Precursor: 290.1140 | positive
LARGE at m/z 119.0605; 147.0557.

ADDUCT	[M+H]+
NEUTRAL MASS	289.1063
FORMULA	C14H15N3O4
SMILES	O=C(O)CN(C(=O)Cn1c(=O)[nH]c2ccccc21)C1CC1
INSTRUMENT	Bruker timsTOF Pro 2
COLLISION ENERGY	40 eV
CCS	162.7
